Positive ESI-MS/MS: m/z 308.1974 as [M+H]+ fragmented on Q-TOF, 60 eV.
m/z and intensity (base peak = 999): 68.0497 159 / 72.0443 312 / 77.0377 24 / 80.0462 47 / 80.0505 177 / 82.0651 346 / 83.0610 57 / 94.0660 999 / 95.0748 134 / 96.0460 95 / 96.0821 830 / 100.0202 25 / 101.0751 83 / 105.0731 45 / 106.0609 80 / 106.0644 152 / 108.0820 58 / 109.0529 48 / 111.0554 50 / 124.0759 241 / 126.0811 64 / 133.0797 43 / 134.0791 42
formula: C16H25N3O3
rdbe: 6
smiles: Cn1cccc1C1COCCN1C(=O)CNC(=O)C(C)(C)C
name: 2,2-dimethyl-N-{2-[3-(1-methyl-1H-pyrrol-2-yl)morpholin-4-yl]-2-oxoethyl}propanamide
